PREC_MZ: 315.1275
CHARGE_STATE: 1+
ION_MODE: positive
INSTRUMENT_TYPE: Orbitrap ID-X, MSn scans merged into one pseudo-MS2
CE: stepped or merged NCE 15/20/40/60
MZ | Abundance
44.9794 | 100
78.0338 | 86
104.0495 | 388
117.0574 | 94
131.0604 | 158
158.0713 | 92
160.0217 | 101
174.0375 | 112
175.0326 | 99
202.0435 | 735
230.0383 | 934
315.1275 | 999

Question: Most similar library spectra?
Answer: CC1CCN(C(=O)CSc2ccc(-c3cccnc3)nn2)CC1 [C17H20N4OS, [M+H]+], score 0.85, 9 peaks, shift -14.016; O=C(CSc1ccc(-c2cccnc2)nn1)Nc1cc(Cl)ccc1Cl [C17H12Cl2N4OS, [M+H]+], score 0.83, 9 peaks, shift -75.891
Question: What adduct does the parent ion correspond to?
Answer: [M+H]+
Question: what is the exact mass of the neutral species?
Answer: 314.1201
Question: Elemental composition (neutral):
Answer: C16H18N4OS
Question: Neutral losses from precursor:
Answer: C5H11N (piperidine) to 230.0383
Question: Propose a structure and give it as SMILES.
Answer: O=C(CSc1ccc(-c2ccncc2)nn1)N1CCCCC1
